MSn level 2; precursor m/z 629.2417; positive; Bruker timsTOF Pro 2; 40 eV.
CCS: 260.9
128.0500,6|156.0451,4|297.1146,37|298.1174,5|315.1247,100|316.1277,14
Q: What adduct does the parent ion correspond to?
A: [2M+H]+
Q: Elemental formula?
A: C19H14N4O
Q: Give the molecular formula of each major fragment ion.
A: 315.1247 C19H15N4O+; 297.1146 C19H13N4+; 156.0451 C10H6NO+; 128.0500 C9H6N+
Q: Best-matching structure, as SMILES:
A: N(C(=O)c1ccc2ccccc2n1)c1cccc(-c2ccn[nH]2)c1
